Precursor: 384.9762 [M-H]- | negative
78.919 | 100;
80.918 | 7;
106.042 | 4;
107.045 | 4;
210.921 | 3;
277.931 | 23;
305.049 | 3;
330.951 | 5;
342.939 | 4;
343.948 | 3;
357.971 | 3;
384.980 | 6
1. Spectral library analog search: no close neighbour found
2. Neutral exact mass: 385.9837
3. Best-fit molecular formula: C16H11BrN4OS
4. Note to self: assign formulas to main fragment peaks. 78.919 Br-
5. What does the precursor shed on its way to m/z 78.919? C16H10N4OS
6. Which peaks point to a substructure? 78.919 = bromide
7. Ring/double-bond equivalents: 13
8. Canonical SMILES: n1c[nH]c(Cc2nc3scc(-c4ccc(Br)cc4)c3c(=O)[nH]2)c1
9. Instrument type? Bruker timsTOF Pro 2
10. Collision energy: 60 eV
11. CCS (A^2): 182.2
